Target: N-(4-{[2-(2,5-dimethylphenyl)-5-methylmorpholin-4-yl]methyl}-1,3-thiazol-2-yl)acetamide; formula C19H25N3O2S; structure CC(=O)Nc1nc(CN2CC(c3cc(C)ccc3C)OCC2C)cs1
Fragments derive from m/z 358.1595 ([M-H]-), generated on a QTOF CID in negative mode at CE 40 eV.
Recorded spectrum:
83.025,"100"
358.160,"55" C19H24N3O2S-
111.003,"45" C4H3N2S-
154.020,"32" C6H6N2OS-
112.010,"18" C4H4N2S-
316.149,"16" C17H22N3OS-
97.995,"10" C3H2N2S-
315.143,"6"
